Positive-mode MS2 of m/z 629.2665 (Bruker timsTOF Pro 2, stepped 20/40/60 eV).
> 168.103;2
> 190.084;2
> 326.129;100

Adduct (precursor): [2M+Na]+. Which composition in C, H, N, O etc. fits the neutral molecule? C16H18FN3O2. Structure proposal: CN(C(=O)CCc1nc(-c2ccc(F)cc2)no1)C1CCC1.
